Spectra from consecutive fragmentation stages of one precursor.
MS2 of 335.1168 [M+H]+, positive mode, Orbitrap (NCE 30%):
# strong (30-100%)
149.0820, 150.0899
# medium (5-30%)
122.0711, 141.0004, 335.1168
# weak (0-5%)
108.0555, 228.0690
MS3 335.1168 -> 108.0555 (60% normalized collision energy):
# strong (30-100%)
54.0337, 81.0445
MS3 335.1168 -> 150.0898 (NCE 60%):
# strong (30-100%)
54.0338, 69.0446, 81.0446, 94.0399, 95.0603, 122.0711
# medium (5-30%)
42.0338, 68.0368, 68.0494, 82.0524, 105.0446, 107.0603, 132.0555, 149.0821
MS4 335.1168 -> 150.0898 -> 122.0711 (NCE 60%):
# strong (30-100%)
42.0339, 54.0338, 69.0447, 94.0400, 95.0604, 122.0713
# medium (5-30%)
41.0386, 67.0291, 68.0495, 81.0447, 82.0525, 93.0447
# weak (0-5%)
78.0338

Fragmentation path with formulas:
C15H19N4O3S+ -(C10H13NO3S)-> C5H6N3+
C15H19N4O3S+ -(C8H9O3S)-> C7H10N4+ -(CH2N)-> C6H8N3+
FORMULA: C15H18N4O3S
SMILES: O=S(=O)(NCCn1ccn2nccc12)c1ccccc1OCC
